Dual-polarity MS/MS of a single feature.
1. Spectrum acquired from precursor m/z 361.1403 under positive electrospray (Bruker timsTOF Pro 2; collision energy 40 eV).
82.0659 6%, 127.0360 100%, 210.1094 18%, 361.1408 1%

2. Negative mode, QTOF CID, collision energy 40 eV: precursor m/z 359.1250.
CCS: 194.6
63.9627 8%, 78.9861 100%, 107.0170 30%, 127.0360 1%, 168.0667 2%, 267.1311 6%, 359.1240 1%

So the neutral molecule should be 360.1330 from 361.1403 as [M+H]+; 360.1323 from 359.1250 as [M-H]-.
formula: C16H22F2N2O3S
fragments: from the [M+H]+ precursor, 210.1094 C12H14F2N+, 127.0360 C7H5F2+, 82.0659 C5H8N+
smiles: CCS(=O)(=O)CC(=O)NC1CCN(Cc2ccc(F)c(F)c2)CC1
name: N-{1-[(3,4-difluorophenyl)methyl]piperidin-4-yl}-2-(ethanesulfonyl)acetamide
